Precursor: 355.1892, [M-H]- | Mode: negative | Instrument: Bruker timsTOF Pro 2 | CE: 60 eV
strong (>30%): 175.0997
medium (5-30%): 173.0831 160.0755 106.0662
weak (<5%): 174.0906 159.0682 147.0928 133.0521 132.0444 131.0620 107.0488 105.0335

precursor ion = C18H23N6O2-
fragments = 175.0997 C9H11N4-, 173.0831 C9H9N4-, 159.0682 C8H7N4-, 147.0928 C9H11N2-
formula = C18H24N6O2
smiles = CCCc1noc(CCCC(=O)Nc2ccc3nnc(C(C)C)n3c2)n1
